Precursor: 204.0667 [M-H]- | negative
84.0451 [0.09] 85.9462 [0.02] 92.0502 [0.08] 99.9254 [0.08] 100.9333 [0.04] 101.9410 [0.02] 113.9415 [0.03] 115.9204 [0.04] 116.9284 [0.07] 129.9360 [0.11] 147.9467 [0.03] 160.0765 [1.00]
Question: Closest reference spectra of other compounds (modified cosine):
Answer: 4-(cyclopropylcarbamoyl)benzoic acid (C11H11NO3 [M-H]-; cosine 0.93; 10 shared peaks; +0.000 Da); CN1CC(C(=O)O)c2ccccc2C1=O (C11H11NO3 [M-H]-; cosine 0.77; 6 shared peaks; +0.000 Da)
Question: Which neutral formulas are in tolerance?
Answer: C11H11NO3 (+0.4 ppm), C9H13F2NS (+1.5 ppm), C6H12ClN5O (+4.6 ppm)
Question: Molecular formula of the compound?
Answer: C11H11NO3
Question: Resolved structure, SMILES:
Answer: O=C(O)c1cccc(NC(=O)C2CC2)c1
Question: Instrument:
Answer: Orbitrap ID-X
Question: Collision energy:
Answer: 30% (normalized)
